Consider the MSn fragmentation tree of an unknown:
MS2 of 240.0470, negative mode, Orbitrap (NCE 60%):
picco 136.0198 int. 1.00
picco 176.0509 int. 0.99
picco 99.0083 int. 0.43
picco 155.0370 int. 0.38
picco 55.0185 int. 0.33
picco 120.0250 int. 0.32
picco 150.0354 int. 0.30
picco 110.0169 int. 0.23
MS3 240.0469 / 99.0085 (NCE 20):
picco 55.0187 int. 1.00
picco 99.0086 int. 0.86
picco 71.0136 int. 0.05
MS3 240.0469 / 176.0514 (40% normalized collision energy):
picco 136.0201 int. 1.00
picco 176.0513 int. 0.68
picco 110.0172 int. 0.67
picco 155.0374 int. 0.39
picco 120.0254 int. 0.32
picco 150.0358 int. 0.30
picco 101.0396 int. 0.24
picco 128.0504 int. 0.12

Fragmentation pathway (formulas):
C11H8F2NO3-, minus C7H5F2N gives C4H3O3-
C11H8F2NO3-, minus CHFO2 gives C10H7FNO-
Question: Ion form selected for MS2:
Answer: [M-H]-
Question: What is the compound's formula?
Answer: C11H9F2NO3
Question: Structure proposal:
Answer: O=C(O)C1CC(=O)N(c2c(F)cccc2F)C1
